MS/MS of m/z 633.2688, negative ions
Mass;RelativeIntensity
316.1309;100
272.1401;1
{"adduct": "[2M-H]-", "neutral_mass": "317.1376", "formula": "C16H19N3O4", "smiles": "c12ncccc1cc(C(=O)N1CCC(COCC(=O)O)CC1)[nH]2", "instrument": "Bruker timsTOF Pro 2", "collision_energy": "40 eV", "ccs": "248.7"}
